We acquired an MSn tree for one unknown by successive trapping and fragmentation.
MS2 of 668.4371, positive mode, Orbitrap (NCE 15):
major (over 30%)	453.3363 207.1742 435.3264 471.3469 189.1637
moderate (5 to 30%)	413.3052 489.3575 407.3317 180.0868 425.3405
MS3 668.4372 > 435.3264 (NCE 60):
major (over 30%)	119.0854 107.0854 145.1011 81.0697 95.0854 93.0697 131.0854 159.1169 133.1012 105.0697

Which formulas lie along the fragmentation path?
C36H62NO10+ -(C6H19NO8)-> C30H43O2+
Adduct	[M+NH4]+
Formula	C36H58O10
Np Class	Terpenoids > Triterpenoids
Smiles	OC1C(OC(=O)C23CCC(C)C(C)(O)C2C2=CCC4C5(C)CCC(O)C(C)(CO)C5CCC4(C)C2(C)CC3)OC(CO)C(O)C1O
Name	Pedunculoside
